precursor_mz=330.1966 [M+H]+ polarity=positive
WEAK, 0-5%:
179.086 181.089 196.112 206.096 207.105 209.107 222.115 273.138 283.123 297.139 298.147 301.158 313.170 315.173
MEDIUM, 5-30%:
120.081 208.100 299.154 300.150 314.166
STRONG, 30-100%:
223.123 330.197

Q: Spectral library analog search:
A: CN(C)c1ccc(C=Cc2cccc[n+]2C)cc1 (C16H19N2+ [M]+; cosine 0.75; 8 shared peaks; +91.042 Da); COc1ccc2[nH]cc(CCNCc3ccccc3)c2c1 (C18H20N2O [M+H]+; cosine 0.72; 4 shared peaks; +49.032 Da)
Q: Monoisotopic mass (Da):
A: 329.1892
Q: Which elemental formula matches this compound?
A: C22H23N3
Q: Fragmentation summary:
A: 300.150 C20H18N3+, 223.123 C15H15N2+, 208.100 C14H12N2+
Q: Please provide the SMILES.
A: CC1=CC(=C(c2ccc(N)c(C)c2)c2ccc(N)c(C)c2)C=CC1=N
Q: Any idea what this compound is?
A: new fuchsin free base
Q: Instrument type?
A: Orbitrap ID-X
Q: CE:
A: 60% (normalized)
